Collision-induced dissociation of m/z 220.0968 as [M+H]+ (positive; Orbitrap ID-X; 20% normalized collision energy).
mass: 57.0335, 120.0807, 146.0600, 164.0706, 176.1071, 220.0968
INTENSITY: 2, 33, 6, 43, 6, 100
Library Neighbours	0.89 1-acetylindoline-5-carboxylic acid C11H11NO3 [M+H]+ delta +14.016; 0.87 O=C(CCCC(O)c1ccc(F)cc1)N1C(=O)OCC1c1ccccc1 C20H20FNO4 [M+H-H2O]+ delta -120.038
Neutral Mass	219.0895
Candidate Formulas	C12H13NO3 (-0.1 ppm), C10H15F2NS (+0.9 ppm), C7H14ClN5O (+3.8 ppm), C6H14N5O2P (+4.6 ppm)
Formula	C12H13NO3
Rdbe	7
Smiles	CCC(=O)N1CCc2cc(C(=O)O)ccc21
